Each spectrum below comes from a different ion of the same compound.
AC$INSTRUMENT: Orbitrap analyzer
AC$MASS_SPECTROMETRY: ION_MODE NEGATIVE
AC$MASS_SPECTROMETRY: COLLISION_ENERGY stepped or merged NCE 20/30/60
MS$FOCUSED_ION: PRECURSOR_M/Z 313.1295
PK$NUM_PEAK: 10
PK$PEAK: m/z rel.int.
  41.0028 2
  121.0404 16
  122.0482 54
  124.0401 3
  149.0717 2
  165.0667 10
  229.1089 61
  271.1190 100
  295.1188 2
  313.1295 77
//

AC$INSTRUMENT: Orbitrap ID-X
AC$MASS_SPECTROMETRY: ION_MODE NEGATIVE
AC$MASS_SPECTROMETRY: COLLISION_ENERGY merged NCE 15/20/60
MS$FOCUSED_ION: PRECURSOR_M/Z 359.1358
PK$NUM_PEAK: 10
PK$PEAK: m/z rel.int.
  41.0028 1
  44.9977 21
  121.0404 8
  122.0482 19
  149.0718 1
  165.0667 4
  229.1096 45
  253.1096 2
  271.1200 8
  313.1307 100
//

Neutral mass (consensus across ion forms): 314.1368 from 313.1295 as [M-H]-; 314.1376 from 359.1358 as [M+HCOO]-
{"formula": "C16H18N4O3", "fragments": "from the [M-H]- precursor, 271.1190 C14H15N4O2-, 229.1089 C12H13N4O-, 165.0667 C8H9N2O2-, 122.0482 C6H6N2O-, 121.0404 C6H5N2O-", "smiles": "CC(=O)Nc1ccc(Oc2ccc(NC(C)=O)c(N)c2)cc1N"}
